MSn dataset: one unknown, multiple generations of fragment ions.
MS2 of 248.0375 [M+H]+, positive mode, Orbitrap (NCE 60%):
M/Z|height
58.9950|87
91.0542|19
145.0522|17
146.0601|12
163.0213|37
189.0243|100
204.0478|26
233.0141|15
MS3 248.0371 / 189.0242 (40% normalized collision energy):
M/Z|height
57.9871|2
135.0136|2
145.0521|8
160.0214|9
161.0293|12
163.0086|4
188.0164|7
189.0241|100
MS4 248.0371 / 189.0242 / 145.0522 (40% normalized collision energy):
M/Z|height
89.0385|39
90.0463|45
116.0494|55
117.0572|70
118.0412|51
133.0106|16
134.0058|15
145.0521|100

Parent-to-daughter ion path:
C12H10NO3S+, minus C2H3O2 gives C10H7NOS+, minus CS gives C9H7NO+
1. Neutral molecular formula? C12H9NO3S
2. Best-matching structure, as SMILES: O=C(O)c1cnc(-c2ccc3c(c2)CCO3)s1
